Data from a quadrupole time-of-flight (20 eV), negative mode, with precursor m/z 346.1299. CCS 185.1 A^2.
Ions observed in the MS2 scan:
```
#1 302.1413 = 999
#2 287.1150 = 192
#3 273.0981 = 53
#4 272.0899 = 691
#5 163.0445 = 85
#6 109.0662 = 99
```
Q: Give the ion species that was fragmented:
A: [M-H]-
Q: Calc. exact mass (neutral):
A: 347.1369
Q: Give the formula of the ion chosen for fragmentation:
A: C18H20NO6-
Q: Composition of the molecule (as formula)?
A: C18H21NO6
Q: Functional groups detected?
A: carboxylic acid, amide, methoxy, benzene ring, furan
Q: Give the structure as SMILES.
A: c1(C)cc(CC)oc1C(=O)NC(C(=O)O)c1ccc(OC)cc1OC
